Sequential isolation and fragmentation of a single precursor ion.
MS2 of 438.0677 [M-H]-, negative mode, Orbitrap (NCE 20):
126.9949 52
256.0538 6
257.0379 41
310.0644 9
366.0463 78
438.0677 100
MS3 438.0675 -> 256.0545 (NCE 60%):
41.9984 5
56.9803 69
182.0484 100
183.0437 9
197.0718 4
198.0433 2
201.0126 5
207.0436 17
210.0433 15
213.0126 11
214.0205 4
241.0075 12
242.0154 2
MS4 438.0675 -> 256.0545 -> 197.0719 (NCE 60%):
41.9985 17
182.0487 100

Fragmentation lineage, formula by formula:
C22H17ClN3O3S- -(C9H7ClO2)-> C13H10N3OS- -(CHNS)-> C12H9N2O-
From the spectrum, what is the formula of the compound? C22H18ClN3O3S. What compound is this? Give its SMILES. CC(Oc1cccc(Cl)c1)C(=O)Nc1ccc2c(c1)Sc1ncccc1C(=O)N2C.
